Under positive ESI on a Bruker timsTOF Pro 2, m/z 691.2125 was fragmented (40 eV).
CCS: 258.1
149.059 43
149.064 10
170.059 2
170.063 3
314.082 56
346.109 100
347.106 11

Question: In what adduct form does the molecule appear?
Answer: [2M+H]+
Question: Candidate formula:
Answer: C18H16FNO5
Question: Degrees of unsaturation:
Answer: 11
Question: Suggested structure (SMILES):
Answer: COC(=O)c1cc(NC(=O)Cc2ccc3c(c2)OCCO3)ccc1F
